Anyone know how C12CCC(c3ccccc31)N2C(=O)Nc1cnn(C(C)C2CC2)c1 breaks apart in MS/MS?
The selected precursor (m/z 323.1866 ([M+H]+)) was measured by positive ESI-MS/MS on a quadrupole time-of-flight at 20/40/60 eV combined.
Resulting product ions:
127.0614	100
255.1242	83	C14H15N4O+
110.0353	73	C4H4N3O+
129.0701	64	C10H9+
178.0977	20	C9H12N3O+
323.1871	17	C19H23N4O+
69.0706	7	C5H9+
84.0562	7	C3H6N3+
82.0405	6	C3H4N3+
195.1243	5	C9H15N4O+
